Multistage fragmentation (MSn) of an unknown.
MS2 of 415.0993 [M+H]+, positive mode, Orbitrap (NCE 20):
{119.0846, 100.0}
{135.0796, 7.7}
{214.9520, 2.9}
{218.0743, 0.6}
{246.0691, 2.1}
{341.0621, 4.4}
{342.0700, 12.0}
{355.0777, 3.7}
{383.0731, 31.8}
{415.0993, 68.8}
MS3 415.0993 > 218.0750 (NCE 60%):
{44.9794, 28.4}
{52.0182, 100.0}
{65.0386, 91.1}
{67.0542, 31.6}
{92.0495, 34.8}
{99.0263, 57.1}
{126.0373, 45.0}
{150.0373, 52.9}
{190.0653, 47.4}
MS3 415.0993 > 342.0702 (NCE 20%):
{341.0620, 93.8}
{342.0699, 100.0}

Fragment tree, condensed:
C20H20ClN4O2S+ -(C9H8ClNO2)-> C11H12N3S+
Deduce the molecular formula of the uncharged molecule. C20H19ClN4O2S. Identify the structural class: Organoheterocyclic compounds > Thienodiazepines. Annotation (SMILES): COC(=O)CC1N=C(c2ccc(Cl)cc2)c2c(sc(C)c2C)-n2c(C)nnc21.
